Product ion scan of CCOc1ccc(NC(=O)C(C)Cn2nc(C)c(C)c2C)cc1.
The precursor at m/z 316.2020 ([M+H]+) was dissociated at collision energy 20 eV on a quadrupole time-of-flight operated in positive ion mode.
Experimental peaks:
strong (>30%): 179.1189
medium (5-30%): 111.0922 206.1186 316.2027
weak (<5%): 188.1077
Ion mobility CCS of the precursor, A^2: 184.9
